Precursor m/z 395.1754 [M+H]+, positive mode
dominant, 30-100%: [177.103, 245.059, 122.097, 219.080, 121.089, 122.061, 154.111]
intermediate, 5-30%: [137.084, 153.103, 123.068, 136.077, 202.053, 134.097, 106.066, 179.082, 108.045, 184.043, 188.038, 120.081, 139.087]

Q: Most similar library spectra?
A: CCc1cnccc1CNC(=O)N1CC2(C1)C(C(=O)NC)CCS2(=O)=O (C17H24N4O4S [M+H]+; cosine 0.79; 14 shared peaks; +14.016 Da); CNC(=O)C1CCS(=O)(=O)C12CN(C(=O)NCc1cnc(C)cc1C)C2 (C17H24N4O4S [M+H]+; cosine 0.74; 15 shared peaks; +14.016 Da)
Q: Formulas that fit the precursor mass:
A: C18H32ClO5P (+1.4 ppm), C18H26N4O4S (+1.6 ppm), C15H27ClF4N2O3 (+8.9 ppm), C13H24ClFN8O3 (+9.5 ppm); 108 CHNOPSFCl formulas within 10 ppm
Q: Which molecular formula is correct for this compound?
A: C18H26N4O4S
Q: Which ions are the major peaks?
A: 245.059 C9H13N2O4S+, 177.103 C10H13N2O+, 154.111 C8H14N2O+, 153.103 C8H13N2O+, 136.077 C8H10NO+, 122.097 C8H12N+, 122.061 C7H8NO+, 121.089 C8H11N+
Q: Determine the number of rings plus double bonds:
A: 8
Q: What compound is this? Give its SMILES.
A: CNC(=O)C1CCS(=O)(=O)C12CN(C(=O)NCC(C)(C)c1ccncc1)C2
Q: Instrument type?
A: Bruker timsTOF Pro 2
Q: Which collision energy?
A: 40 eV
Q: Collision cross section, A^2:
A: 186.7
